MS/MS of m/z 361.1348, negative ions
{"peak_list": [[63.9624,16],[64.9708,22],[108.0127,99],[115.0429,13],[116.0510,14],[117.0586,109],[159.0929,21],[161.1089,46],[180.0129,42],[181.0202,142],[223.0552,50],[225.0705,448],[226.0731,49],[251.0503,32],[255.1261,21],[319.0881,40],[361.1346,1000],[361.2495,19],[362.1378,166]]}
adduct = [M-H]-
neutral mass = 362.1413
candidate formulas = C14H29ClF2N2S2 (-2.2 ppm), C17H22N4O3S (+2.3 ppm), C20H18F4N2 (+4.0 ppm); 93 CHNOPSFCl formulas within 10 ppm
formula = C17H22N4O3S
rdbe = 9
smiles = CCNS(=O)(=O)c1ccc2c(c1)N(C(=O)c1cnn(C(C)C)c1)CC2
instrument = Bruker timsTOF Pro 2
collision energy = 20/40/60 eV combined
ccs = 182.7
